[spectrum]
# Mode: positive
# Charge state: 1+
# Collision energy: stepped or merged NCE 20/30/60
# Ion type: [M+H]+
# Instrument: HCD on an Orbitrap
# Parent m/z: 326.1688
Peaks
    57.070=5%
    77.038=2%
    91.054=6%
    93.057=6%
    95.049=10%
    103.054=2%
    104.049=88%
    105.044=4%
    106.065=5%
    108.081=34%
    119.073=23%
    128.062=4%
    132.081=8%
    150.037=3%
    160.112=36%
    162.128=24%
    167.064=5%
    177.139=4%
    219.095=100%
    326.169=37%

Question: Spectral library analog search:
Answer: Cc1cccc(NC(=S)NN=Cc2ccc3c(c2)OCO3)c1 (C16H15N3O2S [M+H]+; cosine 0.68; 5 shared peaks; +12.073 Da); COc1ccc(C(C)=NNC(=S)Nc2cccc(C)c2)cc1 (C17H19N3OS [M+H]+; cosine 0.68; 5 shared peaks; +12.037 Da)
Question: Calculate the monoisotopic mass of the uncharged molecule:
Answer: 325.1613
Question: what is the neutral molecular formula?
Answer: C19H23N3S
Question: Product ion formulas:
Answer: 219.095 C12H15N2S+; 162.128 C11H16N+; 160.112 C11H14N+; 108.081 C7H10N+; 104.049 C7H6N+
Question: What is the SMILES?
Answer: c1cc(C)cc(NC(=S)NN=C(CCCC)c2ccccc2)c1
Question: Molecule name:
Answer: 1-phenyl-1-pentanone N-(3-methylphenyl)thiosemicarbazone
